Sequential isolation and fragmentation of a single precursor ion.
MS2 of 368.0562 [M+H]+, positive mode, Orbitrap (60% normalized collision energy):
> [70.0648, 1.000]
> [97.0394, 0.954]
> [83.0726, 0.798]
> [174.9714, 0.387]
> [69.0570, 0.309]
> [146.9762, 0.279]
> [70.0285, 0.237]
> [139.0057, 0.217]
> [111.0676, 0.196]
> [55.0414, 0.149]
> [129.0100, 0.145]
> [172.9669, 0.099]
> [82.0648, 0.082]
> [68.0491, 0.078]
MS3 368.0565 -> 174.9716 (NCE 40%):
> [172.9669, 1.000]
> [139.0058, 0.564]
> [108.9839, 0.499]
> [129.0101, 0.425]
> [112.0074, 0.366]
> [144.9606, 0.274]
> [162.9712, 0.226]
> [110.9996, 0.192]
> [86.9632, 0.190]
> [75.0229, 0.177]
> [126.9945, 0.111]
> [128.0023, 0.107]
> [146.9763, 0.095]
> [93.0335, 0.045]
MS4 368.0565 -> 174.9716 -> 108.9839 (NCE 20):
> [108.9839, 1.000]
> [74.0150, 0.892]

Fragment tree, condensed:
C16H16Cl2N3O3+ -(C9H11N3O2)-> C7H5Cl2O+ -(CH3ClO)-> C6H2Cl+
{"formula": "C16H15Cl2N3O3", "smiles": "C1CN(C(=O)COc2ccc(Cl)cc2Cl)CC1Oc1ccncn1"}
